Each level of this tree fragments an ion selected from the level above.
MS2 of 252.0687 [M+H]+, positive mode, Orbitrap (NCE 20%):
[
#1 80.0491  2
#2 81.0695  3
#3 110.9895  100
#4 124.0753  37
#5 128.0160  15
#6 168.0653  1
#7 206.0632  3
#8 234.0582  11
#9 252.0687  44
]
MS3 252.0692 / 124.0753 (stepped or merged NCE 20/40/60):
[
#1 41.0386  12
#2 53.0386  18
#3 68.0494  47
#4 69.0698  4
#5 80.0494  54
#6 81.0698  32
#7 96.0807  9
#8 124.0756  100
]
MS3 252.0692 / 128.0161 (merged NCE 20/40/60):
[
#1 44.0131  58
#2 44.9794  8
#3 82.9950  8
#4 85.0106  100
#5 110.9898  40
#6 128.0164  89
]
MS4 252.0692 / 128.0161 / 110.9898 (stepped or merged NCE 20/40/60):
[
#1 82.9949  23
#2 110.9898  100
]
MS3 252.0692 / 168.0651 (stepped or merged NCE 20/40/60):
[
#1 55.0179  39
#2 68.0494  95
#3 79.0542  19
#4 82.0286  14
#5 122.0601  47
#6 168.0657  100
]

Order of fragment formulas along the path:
C12H14NO3S+, minus C5H4O2S gives C7H10NO+
C12H14NO3S+, minus C7H8O2 gives C5H6NOS+, minus H3N gives C5H3OS+
C12H14NO3S+, minus C4H4S gives C8H10NO3+
Question: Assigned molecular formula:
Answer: C12H13NO3S
Question: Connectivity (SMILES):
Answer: O=C(O)C1CC2CCC1N2C(=O)c1ccsc1
